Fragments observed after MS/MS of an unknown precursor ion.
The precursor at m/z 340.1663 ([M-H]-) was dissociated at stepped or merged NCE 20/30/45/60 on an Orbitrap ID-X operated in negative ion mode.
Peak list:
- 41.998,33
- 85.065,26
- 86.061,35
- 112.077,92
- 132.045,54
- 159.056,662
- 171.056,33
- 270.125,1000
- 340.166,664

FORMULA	C19H23N3O3
SMILES	c1cc2c(NC(=O)C3CCCN(C(=O)CCC)C3)cccc2c(=O)[nH]1
